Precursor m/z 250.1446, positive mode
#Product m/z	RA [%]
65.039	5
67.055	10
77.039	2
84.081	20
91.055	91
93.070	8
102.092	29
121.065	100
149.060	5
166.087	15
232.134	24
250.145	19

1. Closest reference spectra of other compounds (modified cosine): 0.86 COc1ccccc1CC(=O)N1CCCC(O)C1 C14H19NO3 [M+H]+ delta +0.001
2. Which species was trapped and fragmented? [M+H]+
3. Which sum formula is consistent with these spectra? C14H19NO3
4. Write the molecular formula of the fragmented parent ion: C14H20NO3+
5. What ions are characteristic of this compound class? 91.055 = benzyl/tropylium
6. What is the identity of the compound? N-[(1S,3R)-3-hydroxycyclopentyl]-2-(2-methoxyphenyl)acetamide
7. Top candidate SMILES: N(C(=O)Cc1ccccc1OC)C1CCC(O)C1
8. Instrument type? Bruker timsTOF Pro 2
9. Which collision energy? 20/40/60 eV combined
10. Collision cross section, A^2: 157.4
